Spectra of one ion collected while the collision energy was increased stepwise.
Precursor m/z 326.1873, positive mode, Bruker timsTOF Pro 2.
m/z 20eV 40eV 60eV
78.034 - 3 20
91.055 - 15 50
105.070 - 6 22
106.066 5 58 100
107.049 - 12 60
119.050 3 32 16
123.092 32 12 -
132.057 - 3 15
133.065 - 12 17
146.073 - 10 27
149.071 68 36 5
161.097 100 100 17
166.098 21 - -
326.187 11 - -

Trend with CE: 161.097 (C11H13O+) dominant early, 106.066 (C7H8N+) dominant late.
{"adduct": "[M+H]+", "formula": "C19H23N3O2", "smiles": "CC1(C)CC(NC(=O)NCCc2ccccn2)c2ccccc2O1"}
